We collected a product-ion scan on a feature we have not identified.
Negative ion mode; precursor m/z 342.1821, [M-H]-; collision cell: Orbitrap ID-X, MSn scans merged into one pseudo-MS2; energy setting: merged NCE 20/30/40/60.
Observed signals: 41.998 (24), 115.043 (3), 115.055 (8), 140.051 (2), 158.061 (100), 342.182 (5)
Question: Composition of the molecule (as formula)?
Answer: C19H25N3O3
Question: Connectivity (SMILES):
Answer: CCN(CC)C(=O)CCCNC(=O)Cc1cc2ccccc2c(=O)[nH]1
